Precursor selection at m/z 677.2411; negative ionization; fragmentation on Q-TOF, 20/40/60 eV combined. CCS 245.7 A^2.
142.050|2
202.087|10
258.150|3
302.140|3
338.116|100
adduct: [2M-H]-
formula: C17H22ClNO4
fragments: 338.116 C17H21ClNO4-, 202.087 C12H12NO2-
groups: carboxylic acid; amide; benzene ring; aryl chloride
smiles: CCCC(NC(=O)C1(c2ccccc2Cl)CCOCC1)C(=O)O
